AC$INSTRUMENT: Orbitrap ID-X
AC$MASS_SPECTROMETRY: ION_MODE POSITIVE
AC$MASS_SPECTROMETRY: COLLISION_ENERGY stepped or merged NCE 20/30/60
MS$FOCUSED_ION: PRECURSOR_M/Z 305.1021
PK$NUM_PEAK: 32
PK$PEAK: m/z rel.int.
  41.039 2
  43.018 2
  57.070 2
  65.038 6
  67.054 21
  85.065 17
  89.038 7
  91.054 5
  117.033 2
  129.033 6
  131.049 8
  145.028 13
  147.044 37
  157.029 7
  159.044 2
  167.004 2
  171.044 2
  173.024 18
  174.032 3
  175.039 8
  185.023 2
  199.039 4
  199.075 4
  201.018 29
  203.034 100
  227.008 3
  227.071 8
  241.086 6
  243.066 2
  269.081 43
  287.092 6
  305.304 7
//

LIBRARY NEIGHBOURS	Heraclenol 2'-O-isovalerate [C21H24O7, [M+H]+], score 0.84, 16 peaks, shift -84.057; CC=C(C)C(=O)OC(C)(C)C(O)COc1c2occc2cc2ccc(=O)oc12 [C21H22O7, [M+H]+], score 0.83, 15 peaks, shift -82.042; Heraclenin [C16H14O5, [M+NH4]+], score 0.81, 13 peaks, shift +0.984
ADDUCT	[M+H]+
CANDIDATE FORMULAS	C16H16O6 (+0.4 ppm), C11H19F3O4S (-2.6 ppm), C17H12N4O2 (-4.0 ppm); 31 CHNOPSFCl formulas within 5 ppm
FORMULA	C16H16O6
FRAGMENTS	269.081 C16H13O4+; 203.034 C11H7O4+; 201.018 C11H5O4+; 173.024 C10H5O3+; 67.054 C5H7+
NEUTRAL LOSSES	H4O2 (two waters) to 269.081
CLASS	Coumarins and derivatives / Furanocoumarins
NP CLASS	Shikimates and Phenylpropanoids; Coumarins; Furocoumarins
GROUPS	alcohol, benzene ring, furan
SMILES	CC(C)(O)C(O)COc1c2occc2cc2ccc(=O)oc12
NAME	Heraclenol
REPORTED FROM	Skimmia laureola, Rhadinothamnus rudis and 9 more
